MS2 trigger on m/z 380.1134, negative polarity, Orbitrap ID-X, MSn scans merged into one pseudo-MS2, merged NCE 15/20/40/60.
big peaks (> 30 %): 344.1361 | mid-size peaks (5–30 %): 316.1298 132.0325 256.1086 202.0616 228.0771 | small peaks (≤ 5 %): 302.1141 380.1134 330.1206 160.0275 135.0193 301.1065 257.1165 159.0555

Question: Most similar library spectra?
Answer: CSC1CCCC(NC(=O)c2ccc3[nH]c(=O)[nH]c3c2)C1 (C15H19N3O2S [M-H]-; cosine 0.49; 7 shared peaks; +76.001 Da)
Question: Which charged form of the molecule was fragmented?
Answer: [M+Cl]-
Question: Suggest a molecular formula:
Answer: C16H19N5O4
Question: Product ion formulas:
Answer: 344.1361 C16H18N5O4-, 330.1206 C15H16N5O4-
Question: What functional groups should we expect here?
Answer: carboxylic acid, amide, methoxy, benzene ring
Question: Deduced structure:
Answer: COc1ccc(C(=O)NC2CCC(C(=O)O)CC2)cc1-n1cnnn1
